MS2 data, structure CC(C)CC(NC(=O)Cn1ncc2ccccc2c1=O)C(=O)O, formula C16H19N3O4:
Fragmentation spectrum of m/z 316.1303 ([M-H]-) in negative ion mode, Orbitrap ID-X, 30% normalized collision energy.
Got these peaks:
130.086 = 100 C6H12NO2- | 141.102 = 25 | 145.040 = 15 C8H5N2O- | 159.055 = 12 C9H7N2O- | 187.050 = 10 C10H7N2O2-
132.044 = 9 | 316.128 = 9 C16H18N3O4- | 41.998 = 9 CNO- | 156.065 = 5 C7H10NO3- | 160.039 = 4
144.044 = 4 C9H6NO- | 185.092 = 4 | 131.037 = 4 | 169.097 = 3 | 245.128 = 3
